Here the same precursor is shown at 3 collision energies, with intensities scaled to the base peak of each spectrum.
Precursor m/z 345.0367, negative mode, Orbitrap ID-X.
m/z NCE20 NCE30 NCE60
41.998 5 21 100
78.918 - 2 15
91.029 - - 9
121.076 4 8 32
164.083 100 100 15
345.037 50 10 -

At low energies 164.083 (C8H10N3O-) dominates the spectrum; 41.998 (CNO-) does so at high energies.
Adduct: [M-H]-
Fragments: 164.083 C8H10N3O-; 78.918 Br-; 41.998 CNO-
Formula: C15H15BrN4O
Smiles: O=C(NN=Cc1ccc(Br)cc1)c1n[nH]c2c1CCCC2
